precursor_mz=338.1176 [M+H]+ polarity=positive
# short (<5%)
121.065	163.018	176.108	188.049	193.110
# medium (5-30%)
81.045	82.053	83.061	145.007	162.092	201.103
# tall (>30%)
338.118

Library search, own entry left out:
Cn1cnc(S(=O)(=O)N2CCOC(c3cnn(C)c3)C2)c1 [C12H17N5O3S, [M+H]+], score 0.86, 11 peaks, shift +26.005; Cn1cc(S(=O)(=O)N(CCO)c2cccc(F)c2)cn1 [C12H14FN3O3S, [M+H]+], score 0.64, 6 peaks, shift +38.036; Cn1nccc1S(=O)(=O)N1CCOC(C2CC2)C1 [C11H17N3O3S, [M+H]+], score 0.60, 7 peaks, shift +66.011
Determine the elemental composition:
C15H19N3O4S
Formula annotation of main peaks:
162.092 C10H12NO+, 145.007 C4H5N2O2S+, 83.061 C4H7N2+, 82.053 C4H6N2+, 81.045 C4H5N2+
Which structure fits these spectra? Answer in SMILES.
n1(C)cnc(S(=O)(=O)N2CCOC(c3cccc(OC)c3)C2)c1
Instrument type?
Bruker timsTOF Pro 2
Collision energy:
20/40/60 eV combined
CCS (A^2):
171.4
